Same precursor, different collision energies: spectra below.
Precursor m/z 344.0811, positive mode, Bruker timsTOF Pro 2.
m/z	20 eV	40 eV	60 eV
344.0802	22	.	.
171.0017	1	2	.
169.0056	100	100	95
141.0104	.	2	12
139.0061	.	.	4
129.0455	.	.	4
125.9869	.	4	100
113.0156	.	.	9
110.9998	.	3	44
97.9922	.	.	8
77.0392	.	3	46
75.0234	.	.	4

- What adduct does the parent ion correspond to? [M+H]+
- Base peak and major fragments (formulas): 169.0056 C8H6ClO2+, 141.0104 C7H6ClO+, 110.9998 C6H4Cl+, 77.0392 C6H5+
- Which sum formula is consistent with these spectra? C17H14ClN3O3
- Resolved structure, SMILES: COc1ccc(C(=O)OCc2nc(N)c3ccccc3n2)c(Cl)c1
